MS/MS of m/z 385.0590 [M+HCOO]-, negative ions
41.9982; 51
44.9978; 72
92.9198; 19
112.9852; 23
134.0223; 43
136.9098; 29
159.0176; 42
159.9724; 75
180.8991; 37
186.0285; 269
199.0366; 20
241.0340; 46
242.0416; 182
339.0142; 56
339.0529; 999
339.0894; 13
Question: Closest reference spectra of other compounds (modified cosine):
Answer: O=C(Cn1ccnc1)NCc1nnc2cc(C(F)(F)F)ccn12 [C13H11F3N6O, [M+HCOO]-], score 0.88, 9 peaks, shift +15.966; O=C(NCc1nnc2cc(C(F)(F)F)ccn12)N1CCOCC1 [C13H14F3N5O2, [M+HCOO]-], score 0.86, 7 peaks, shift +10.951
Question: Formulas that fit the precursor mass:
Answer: C15H17Cl2F3O (-0.2 ppm), C14H11F3N4OS (+0.7 ppm), C9H19Cl2FN2O6 (+1.1 ppm), C11H19Cl2N4O2P (-4.3 ppm); 56 CHNOPSFCl formulas within 5 ppm
Question: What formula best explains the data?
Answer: C14H11F3N4OS
Question: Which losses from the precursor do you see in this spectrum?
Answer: CH2O2 (formic acid from the adduct) to 339.0529
Question: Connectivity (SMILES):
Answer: C(=O)(Cc1ccsc1)NCc1nnc2cc(C(F)(F)F)ccn12
Question: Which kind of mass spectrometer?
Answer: Orbitrap ID-X
Question: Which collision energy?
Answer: NCE 15/20/60 merged
